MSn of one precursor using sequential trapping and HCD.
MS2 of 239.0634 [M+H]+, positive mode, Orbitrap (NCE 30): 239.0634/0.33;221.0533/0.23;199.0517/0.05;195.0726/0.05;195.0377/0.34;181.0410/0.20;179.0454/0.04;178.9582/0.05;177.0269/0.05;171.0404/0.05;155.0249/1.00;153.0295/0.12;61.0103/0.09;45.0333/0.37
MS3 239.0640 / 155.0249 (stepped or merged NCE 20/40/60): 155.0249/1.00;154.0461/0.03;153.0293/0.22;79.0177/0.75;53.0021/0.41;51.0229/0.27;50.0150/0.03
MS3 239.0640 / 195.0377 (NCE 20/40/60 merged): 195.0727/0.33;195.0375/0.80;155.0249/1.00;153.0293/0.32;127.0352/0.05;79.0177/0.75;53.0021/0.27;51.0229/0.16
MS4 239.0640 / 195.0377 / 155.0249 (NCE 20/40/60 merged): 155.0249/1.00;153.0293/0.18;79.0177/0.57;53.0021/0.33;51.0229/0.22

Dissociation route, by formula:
C8H10F3N2O3+, minus C2H6F2O gives C6H4FN2O2+
C8H10F3N2O3+, minus C2H4O gives C6H6F3N2O2+, minus F2H2 gives C6H4FN2O2+
Formula: C8H9F3N2O3
Smiles: Cc1nn(CCO)c(C(F)(F)F)c1C(=O)O
